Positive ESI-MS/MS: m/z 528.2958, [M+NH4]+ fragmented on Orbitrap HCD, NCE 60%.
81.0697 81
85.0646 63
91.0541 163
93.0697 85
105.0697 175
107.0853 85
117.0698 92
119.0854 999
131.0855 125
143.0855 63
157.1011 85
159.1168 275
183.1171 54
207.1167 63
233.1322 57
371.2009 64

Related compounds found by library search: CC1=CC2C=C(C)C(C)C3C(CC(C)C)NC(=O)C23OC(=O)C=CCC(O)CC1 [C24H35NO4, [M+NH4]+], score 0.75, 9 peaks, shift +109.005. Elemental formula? C30H38O7. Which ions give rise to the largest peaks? 159.1168 C12H15+, 119.0854 C9H11+, 105.0697 C8H9+. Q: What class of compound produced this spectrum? Prenol lipids. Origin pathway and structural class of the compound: Terpenoids > Sesquiterpenoids. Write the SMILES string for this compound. C=C1C(=O)OC2CC(C)C3(O)C=C(C(C)=O)C4(CC3CC12)C(=O)OC1CC(C)C(CCC(C)=O)=CCC14. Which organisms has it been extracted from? Xanthium strumarium, Xanthium pungens.
